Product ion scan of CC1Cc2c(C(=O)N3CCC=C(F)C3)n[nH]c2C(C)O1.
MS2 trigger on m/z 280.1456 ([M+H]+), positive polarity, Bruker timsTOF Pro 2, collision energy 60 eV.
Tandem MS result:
67.019 (92)
77.039 (249)
80.050 (97)
135.056 (999)
179.083 (60)
